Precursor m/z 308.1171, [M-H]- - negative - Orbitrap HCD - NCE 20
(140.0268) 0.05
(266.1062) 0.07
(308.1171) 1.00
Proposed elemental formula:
C15H20ClN3O2
Structure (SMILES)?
O=C(C)N1CCN(CC(=O)Nc2cc(Cl)ccc2C)CC1
Q: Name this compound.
2-(4-acetylpiperazin-1-yl)-N-(5-chloro-2-methylphenyl)acetamide
